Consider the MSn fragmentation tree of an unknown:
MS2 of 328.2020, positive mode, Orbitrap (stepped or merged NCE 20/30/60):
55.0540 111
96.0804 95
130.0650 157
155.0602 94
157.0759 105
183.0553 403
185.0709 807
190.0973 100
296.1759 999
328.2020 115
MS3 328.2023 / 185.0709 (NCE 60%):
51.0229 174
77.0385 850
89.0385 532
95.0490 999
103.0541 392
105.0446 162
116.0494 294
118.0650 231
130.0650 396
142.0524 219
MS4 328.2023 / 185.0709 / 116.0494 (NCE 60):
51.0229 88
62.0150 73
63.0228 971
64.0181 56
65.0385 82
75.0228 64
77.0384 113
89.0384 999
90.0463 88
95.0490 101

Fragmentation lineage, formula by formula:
C19H26N3O2+, minus C8H17NO gives C11H9N2O+
Question: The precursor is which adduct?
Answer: [M+H]+
Question: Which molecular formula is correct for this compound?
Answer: C19H25N3O2
Question: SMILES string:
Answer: COCc1c(C(=O)N2CC(C)CC(C)C2)cnn1-c1ccccc1
